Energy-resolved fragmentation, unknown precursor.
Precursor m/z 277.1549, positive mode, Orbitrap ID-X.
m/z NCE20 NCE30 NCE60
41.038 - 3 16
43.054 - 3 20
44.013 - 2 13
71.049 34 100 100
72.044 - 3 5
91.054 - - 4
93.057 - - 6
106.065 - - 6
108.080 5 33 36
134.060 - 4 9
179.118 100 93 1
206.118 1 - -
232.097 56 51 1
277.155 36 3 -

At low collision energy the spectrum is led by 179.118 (C10H15N2O+); at high energy, 71.049 (C4H7O+) takes over.
1. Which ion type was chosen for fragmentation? [M+H]+
2. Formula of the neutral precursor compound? C15H20N2O3
3. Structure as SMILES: CCNC(=O)c1ccc(C)c(NC(=O)C2CCCO2)c1
